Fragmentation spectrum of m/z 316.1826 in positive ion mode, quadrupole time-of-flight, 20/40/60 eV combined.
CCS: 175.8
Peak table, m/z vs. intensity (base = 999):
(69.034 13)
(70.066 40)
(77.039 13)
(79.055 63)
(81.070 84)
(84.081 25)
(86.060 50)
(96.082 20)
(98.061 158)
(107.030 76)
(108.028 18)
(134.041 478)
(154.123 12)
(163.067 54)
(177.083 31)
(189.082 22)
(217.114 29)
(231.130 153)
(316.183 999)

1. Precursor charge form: [M+H]+
2. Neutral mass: 315.1747
3. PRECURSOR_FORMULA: C18H23FN3O+
4. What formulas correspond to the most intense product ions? 231.130 C14H16FN2+, 134.041 C8H5FN+, 98.061 C5H8NO+
5. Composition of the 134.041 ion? C8H5FN+
6. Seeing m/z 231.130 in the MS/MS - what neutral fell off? C4H7NO
7. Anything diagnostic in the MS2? 84.081 = tetrahydropyridinium (piperidine type), 70.066 = pyrrolinium (proline/pyrrolidine immonium)
8. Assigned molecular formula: C18H22FN3O
9. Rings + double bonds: 9
10. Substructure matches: lactam, tertiary amine, nitrile, benzene ring, piperidine, aryl fluoride
11. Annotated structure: N#Cc1ccc(CN2CCCCC2CN2CCCC2=O)cc1F
